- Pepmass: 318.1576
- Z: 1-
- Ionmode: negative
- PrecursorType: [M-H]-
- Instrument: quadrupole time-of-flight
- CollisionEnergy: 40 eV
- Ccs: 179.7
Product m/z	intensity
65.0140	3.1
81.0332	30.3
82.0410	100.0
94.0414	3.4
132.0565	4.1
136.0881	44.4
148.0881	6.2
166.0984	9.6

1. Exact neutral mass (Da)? 319.1644
2. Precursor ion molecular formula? C15H20N5O3-
3. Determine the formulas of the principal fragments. 166.0984 C8H12N3O-; 148.0881 C8H10N3-; 136.0881 C7H10N3-; 132.0565 C7H6N3-; 94.0414 C4H4N3-; 82.0410 C3H4N3-; 81.0332 C5H5O-; 65.0140 C3HN2-
4. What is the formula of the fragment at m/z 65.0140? C3HN2-
5. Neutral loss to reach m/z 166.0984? C7H8N2O2
6. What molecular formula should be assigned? C15H21N5O3
7. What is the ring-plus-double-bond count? 8
8. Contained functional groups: urea, pyrazole
9. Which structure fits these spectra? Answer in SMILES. Cc1noc(C)c1CNC(=O)Nc1ccnn1CC1CCOC1
